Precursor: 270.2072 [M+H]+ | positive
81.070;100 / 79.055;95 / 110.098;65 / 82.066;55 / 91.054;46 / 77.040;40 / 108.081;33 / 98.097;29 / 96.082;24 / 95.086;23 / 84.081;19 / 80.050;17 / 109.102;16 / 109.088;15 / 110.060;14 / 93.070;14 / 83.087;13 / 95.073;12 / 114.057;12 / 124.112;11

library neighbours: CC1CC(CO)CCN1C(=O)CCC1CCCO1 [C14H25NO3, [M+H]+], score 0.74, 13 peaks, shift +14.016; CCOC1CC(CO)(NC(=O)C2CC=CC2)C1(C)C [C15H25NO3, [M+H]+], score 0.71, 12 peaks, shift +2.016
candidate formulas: C15H27NO3 (+3.1 ppm), C13H24FN5 (-6.1 ppm), C8H24FN7O2 (+8.8 ppm)
formula: C15H27NO3
groups: amide, alcohol, methoxy, pyrrolidine
smiles: COC1(CC(=O)N2CCC(CO)(C(C)C)C2)CCC1
instrument: Bruker timsTOF Pro 2
collision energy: 60 eV
ccs: 164.0
